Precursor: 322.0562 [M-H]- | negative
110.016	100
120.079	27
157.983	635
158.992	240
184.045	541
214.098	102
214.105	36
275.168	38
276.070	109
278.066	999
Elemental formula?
C15H14FNO4S
Label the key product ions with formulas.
278.066 C14H13FNO2S-; 158.992 C6H4FO2S-
Which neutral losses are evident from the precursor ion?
CO2 (carbon dioxide) to 278.066
Which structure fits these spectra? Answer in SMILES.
Cc1ccc(N(C)S(=O)(=O)c2ccc(F)c(C(=O)O)c2)cc1
Instrument:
Bruker timsTOF Pro 2
Collision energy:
20 eV
CCS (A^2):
238.8
